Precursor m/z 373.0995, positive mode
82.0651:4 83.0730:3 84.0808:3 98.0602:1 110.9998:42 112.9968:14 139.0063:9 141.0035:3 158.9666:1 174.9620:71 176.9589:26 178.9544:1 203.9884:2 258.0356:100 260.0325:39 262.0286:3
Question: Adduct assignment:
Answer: [M+H]+
Question: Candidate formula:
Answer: C16H21ClN2O4S
Question: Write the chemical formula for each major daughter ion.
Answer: 258.0356 C11H13ClNO2S+, 174.9620 C6H4ClO2S+, 110.9998 C6H4Cl+
Question: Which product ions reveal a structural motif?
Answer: 84.0808 = tetrahydropyridinium (piperidine type)
Question: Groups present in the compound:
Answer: amide, sulfonamide, benzene ring, piperidine, morpholine, aryl chloride
Question: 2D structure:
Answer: O=C(C1CCCCN1S(=O)(=O)c1ccccc1Cl)N1CCOCC1
Question: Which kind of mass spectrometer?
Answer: Bruker timsTOF Pro 2
Question: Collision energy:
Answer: 40 eV
Question: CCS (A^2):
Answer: 175.2
